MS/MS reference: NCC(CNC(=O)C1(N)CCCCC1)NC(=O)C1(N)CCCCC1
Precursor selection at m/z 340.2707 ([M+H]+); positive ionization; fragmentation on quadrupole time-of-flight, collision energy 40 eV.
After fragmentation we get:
98.097	100	C6H12N+
197.177	41	C10H21N4+
225.171	16	C11H21N4O+
100.087	16	C4H10N3+
198.161	10	C10H20N3O+
180.150	10	C10H18N3+
181.134	9	C10H17N2O+
215.188	8	C10H23N4O+
208.146	7	C11H18N3O+
322.261	6	C17H32N5O+
109.065	5	C7H9O+
81.070	5	C6H9+
289.193	4	C17H25N2O2+
226.158	4
209.128	3	C11H17N2O2+
305.234	3	C17H29N4O+
101.071	3	C4H9N2O+
